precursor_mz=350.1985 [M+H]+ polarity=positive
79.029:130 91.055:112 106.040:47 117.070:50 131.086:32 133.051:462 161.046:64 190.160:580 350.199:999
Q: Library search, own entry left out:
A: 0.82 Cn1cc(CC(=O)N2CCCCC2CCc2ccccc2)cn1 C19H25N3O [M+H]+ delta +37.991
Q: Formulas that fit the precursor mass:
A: C18H28N3O2P (-2.0 ppm), C20H23N5O (+2.8 ppm), C17H33ClNO2P (-7.2 ppm), C14H28ClN5O3 (+9.0 ppm); 27 CHNOPSFCl formulas within 10 ppm
Q: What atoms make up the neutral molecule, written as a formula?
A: C20H23N5O
Q: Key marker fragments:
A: 91.055 = benzyl/tropylium
Q: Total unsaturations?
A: 12
Q: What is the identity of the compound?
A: 1-[4-(2-phenylethyl)piperidin-1-yl]-2-{[1,2,4]triazolo[1,5-a]pyrimidin-2-yl}ethan-1-one
Q: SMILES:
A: O=C(Cc1nc2ncccn2n1)N1CCC(CCc2ccccc2)CC1
Q: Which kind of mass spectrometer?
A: Bruker timsTOF Pro 2
Q: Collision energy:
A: stepped 20/40/60 eV
Q: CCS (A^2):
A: 193.8
